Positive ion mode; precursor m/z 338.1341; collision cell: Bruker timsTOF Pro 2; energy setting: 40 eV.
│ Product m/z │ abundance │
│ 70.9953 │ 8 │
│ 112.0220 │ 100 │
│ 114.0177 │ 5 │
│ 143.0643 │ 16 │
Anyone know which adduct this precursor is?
[M+H]+
Formula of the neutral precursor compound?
C16H20FN3O2S
What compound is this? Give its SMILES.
Cc1nc(CN(C)C(=O)NC(C)COc2ccccc2F)cs1
Title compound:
1-[1-(2-fluorophenoxy)propan-2-yl]-3-methyl-3-[(2-methyl-1,3-thiazol-4-yl)methyl]urea
